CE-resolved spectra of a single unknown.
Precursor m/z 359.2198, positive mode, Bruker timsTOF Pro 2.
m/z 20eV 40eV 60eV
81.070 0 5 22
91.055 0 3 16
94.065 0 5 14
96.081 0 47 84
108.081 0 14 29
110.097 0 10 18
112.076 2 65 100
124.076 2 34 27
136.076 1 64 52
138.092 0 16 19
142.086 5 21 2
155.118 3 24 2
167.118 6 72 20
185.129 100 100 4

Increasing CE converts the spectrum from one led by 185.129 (C9H17N2O2+) to one led by 112.076 (C6H10NO+).
Adduct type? [M+H]+
Give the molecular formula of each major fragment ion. 185.129 C9H17N2O2+, 167.118 C9H15N2O+, 155.118 C8H15N2O+, 142.086 C7H12NO2+, 138.092 C8H12NO+, 136.076 C8H10NO+, 124.076 C7H10NO+, 112.076 C6H10NO+
What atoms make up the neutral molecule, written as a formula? C18H26N6O2
Structure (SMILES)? CNC(=O)CC1(O)CCCN(Cc2nnnn2-c2c(C)cccc2C)C1
